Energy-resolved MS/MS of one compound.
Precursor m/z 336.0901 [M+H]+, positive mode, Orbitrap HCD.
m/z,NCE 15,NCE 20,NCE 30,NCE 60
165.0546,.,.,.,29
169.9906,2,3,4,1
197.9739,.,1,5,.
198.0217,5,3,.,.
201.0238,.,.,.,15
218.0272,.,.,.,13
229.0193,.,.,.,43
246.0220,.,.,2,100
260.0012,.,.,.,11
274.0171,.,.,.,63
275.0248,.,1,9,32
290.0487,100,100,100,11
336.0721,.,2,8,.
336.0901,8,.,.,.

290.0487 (C14H12NO4S+) dominates at low energy and 246.0220 (C12H8NO3S+) at high energy.
Q: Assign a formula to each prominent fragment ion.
290.0487 C14H12NO4S+, 275.0248 C13H9NO4S+, 274.0171 C13H8NO4S+, 260.0012 C12H6NO4S+, 246.0220 C12H8NO3S+, 229.0193 C12H7NO2S+, 218.0272 C11H8NO2S+, 201.0238 C11H7NOS+
Candidate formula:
C16H17NO5S
Write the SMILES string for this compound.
CCOC(=O)c1nc(C)sc1C(=O)c1ccc(OC)c(OC)c1
